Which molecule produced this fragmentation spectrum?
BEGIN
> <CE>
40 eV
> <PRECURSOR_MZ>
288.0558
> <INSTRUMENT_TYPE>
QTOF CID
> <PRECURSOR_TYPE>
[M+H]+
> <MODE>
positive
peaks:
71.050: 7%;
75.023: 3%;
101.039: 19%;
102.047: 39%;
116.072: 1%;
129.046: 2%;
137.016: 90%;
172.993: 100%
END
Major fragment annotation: 172.993 C8H7Cl2+; 137.016 C8H6Cl+; 102.047 C8H6+; 101.039 C8H5+; 71.050 C4H7O+. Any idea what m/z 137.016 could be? C8H6Cl+. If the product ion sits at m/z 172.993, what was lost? C5H9NO2. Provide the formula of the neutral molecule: C13H15Cl2NO2. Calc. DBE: 6. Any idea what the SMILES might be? CC(NC(=O)C1CCCO1)c1ccc(Cl)c(Cl)c1.
